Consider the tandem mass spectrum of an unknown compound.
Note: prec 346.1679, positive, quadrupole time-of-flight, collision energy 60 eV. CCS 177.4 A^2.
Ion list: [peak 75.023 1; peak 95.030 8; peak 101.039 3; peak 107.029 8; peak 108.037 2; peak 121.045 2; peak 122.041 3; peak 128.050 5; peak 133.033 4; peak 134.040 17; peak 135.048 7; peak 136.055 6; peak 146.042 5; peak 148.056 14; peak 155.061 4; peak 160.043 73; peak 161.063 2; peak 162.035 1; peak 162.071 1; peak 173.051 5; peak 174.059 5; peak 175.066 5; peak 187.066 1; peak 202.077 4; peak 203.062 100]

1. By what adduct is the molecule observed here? [M+H]+
2. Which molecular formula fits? C17H20FN5O2
3. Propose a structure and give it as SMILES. Cc1cc(C(=O)N2CCCN(C(N)=O)CC2)nn1-c1cccc(F)c1
4. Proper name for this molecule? 4-[1-(3-fluorophenyl)-5-methyl-1H-pyrazole-3-carbonyl]-1,4-diazepane-1-carboxamide
